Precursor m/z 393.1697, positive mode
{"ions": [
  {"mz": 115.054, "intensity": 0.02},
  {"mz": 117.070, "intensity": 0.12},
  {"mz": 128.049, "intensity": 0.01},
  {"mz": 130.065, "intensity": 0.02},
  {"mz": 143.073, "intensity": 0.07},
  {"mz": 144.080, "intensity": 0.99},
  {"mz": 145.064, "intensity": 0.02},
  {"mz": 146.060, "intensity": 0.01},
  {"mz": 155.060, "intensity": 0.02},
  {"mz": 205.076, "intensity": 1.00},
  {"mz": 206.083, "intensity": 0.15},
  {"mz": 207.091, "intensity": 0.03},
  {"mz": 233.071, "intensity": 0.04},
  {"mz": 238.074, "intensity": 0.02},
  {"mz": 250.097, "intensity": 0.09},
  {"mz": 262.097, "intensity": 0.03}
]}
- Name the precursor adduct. [M+H]+
- What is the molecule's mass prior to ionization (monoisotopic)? 392.1637
- Formula: C25H20N4O
- SMILES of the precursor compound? c12ccccc1c(C(=O)NCCc1c[nH]c3ccccc13)cc(-c1cccnc1)n2
- Instrument: Orbitrap ID-X
- CE: NCE 60%
